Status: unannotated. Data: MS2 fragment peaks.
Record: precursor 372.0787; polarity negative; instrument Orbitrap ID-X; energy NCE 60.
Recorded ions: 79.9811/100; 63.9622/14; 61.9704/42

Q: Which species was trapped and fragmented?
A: [M+Cl]-
Q: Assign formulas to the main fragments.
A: 79.9811 H2NO2S-, 63.9622 O2S-, 61.9704 NOS-
Q: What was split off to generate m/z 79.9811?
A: C15H17ClN2O2
Q: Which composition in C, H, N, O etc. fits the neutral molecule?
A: C15H19N3O4S
Q: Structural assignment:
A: NS(=O)(=O)C1CCN(C(=O)c2ccc(C(=O)NC3CC3)cc2)C1
Q: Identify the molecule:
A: N-cyclopropyl-4-(3-sulfamoylpyrrolidine-1-carbonyl)benzamide
